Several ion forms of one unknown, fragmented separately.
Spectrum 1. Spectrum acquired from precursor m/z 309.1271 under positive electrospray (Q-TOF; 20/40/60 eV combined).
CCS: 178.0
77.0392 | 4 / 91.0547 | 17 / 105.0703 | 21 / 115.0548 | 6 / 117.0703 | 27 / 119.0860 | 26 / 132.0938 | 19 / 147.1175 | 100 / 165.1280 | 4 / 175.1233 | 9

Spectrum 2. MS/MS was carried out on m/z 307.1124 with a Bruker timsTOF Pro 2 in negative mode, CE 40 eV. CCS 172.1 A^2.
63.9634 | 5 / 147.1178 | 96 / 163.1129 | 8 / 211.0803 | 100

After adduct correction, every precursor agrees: 308.1198 from 309.1271 as [M+H]+; 308.1197 from 307.1124 as [M-H]-.
1. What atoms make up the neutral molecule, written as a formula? C15H20N2O3S
2. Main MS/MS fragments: from the [M-H]- precursor, 211.0803 C11H15O2S-; 147.1178 C11H15-; 63.9634 O2S-
3. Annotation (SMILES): Cc1ccc(C(C)(C)C)cc1S(=O)(=O)Nc1cnoc1C
4. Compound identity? 5-tert-butyl-2-methyl-N-(5-methyl-1,2-oxazol-4-yl)benzene-1-sulfonamide
